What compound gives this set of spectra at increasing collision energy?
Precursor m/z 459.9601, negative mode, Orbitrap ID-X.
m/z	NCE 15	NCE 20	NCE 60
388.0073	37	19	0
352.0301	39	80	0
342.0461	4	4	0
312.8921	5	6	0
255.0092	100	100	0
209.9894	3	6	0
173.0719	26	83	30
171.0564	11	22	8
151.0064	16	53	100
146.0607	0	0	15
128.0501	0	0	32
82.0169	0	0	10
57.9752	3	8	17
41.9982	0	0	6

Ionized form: [M-H]-
Note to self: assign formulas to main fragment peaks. 388.0073 C18H12Cl2N3OS-, 352.0301 C18H11ClN3OS-, 255.0092 C11H9Cl2N2O-, 173.0719 C10H9N2O-, 171.0564 C10H7N2O-, 146.0607 C9H8NO-, 128.0501 C9H6N-, 57.9752 CNS-
Formula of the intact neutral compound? C18H15Cl4N3OS
Report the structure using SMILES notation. O=C(C=Cc1ccccc1)NC(NC(=S)Nc1ccc(Cl)cc1)C(Cl)(Cl)Cl
